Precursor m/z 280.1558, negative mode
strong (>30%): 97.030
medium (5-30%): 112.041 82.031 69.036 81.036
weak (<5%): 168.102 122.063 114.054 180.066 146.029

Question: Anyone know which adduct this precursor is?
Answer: [M-H]-
Question: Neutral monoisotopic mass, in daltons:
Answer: 281.1627
Question: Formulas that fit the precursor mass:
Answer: C8H23N7O2S (-1.1 ppm), C15H23NO4 (+1.3 ppm), C9H24N5O3P (+5.0 ppm); 12 CHNOPSFCl formulas within 10 ppm
Question: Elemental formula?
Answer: C15H23NO4
Question: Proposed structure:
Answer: CCOC1(C(=O)NC2CC3CC(C(=O)O)CC32)CCC1
Question: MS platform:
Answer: Bruker timsTOF Pro 2
Question: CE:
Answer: 60 eV
Question: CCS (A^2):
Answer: 174.8
